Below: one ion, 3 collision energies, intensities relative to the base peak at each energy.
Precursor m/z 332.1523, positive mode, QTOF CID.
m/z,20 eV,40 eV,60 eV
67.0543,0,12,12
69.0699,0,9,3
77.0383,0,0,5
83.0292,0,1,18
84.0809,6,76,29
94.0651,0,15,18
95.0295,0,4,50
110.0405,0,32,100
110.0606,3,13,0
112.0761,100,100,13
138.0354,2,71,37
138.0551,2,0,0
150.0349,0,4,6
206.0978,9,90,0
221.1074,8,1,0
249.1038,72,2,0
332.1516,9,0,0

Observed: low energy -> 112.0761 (C6H10NO+) base peak; high energy -> 110.0405 (C6H5FN+) base peak.
- What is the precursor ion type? [M+H]+
- Fragment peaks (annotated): 249.1038 C13H14FN2O2+; 206.0978 C12H13FNO+; 138.0354 C7H5FNO+; 112.0761 C6H10NO+; 110.0405 C6H5FN+; 95.0295 C6H4F+; 94.0651 C6H8N+; 84.0809 C5H10N+
- Which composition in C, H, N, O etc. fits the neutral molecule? C16H18FN5O2
- In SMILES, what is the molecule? O=C(Nc1cccc(F)c1)C1CCN(C(=O)Nc2cn[nH]c2)CC1
